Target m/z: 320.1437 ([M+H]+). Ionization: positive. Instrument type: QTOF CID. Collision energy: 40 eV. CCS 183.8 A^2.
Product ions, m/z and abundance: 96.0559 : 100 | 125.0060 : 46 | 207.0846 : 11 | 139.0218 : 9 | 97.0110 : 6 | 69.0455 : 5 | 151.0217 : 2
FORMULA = C16H21N3O2S
GROUPS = sulfone, benzene ring
SMILES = Cn1ncc(CS(=O)(=O)c2ccc(C3CCCCC3)cc2)n1
